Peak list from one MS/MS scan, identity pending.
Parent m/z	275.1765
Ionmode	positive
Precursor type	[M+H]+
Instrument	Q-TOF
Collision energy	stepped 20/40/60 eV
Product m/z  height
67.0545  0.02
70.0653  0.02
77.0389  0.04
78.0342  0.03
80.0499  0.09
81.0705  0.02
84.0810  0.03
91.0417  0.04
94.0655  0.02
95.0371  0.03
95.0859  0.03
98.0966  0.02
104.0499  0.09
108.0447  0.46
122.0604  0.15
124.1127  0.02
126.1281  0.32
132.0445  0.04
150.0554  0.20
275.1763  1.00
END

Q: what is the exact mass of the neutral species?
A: 274.1681
Q: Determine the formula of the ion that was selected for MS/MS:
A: C16H23N2O2+
Q: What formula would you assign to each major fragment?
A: 150.0554 C8H8NO2+, 126.1281 C8H16N+, 122.0604 C7H8NO+, 108.0447 C6H6NO+, 80.0499 C5H6N+
Q: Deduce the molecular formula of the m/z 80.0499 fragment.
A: C5H6N+
Q: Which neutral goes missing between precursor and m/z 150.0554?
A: C8H15N
Q: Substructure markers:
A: 84.0810 = tetrahydropyridinium (piperidine type)
Q: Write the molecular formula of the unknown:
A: C16H22N2O2
Q: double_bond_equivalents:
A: 7
Q: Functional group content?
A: amide; pyridine; piperidine
Q: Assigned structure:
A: O=C(CCc1ccc(=O)[nH]c1)N1CCCC(C2CC2)C1
Q: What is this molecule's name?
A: 5-[3-(3-cyclopropylpiperidin-1-yl)-3-oxopropyl]-1,2-dihydropyridin-2-one
